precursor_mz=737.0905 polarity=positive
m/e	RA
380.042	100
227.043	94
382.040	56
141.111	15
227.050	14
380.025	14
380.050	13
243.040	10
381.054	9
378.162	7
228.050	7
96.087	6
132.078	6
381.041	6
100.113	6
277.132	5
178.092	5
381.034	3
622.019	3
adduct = [2M+Na]+
neutral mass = 357.0516
formula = C17H12ClN3O4
precursor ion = C34H24Cl2N6NaO8+
groups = amide; benzene ring; aryl chloride
smiles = O=C(Nc1nonc1-c1ccc(Cl)cc1)C1COc2ccccc2O1
instrument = Bruker timsTOF Pro 2
collision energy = 60 eV
ccs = 264.6
